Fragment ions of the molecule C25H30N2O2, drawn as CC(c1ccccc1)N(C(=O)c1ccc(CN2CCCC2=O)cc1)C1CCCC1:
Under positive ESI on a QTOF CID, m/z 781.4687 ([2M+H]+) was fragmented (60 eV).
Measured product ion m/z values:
| m/z (Th) | rel. int. | assignment |
| :-: | :-: | :-: |
| 287.176 | 100 | C17H23N2O2+ |
| 202.087 | 18 | C12H12NO2+ |
| 219.113 | 16 | C12H15N2O2+ |
| 105.070 | 10 | C8H9+ |
| 98.060 | 2 | C5H8NO+ |
CCS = 284.9
